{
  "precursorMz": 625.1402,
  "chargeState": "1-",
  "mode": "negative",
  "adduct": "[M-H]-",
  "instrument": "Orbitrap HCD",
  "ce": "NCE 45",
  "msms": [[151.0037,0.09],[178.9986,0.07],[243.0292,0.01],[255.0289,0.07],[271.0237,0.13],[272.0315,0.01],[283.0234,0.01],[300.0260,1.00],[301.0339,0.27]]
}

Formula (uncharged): C27H30O17. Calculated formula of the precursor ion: C27H29O17-. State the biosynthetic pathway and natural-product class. Shikimates and Phenylpropanoids > Flavonoids. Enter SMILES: O=c1c(OC2OC(CO)C(OC3OC(CO)C(O)C(O)C3O)C(O)C2O)c(-c2ccc(O)c(O)c2)oc2cc(O)cc(O)c12. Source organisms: Prunus persica, Prunus dulcis, Prunus avium.
